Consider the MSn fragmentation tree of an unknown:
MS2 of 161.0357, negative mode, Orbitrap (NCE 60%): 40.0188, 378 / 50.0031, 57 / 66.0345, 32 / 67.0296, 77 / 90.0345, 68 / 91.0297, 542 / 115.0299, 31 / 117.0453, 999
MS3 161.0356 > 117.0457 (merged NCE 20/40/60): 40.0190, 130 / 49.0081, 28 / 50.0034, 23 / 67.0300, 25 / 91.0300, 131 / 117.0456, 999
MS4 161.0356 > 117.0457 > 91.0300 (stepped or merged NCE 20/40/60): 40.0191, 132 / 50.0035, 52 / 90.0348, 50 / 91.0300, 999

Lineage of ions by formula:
C8H5N2O2- -(CO2)-> C7H5N2- -(C2H2)-> C5H3N2-
Adduct	[M-H]-
Formula	C8H6N2O2
Smiles	O=C(O)c1ccc2nccn2c1
Name	Imidazo[1,2-a]pyridine-6-carboxylic acid
